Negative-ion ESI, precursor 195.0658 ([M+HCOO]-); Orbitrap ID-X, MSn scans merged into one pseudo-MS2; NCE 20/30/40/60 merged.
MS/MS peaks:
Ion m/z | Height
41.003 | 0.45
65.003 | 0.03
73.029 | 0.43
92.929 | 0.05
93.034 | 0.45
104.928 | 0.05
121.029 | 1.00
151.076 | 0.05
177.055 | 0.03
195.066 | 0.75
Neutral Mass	150.0681
Precursor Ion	C10H11O4-
Fragments	151.076 C9H11O2-; 121.029 C7H5O2-; 93.034 C6H5O-
Formula	C9H10O2
Rdbe	5
Class	Phenols / Benzenediols
Np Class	Shikimates and Phenylpropanoids / Phenylpropanoids (C6-C3) / Cinnamic acids and derivatives
Groups	phenol, benzene ring
Smiles	C=CCc1ccc(O)c(O)c1
Name	4-Allylpyrocatechol
Reported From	Piper betle, Dracaena draco, Dracaena cambodiana, among others
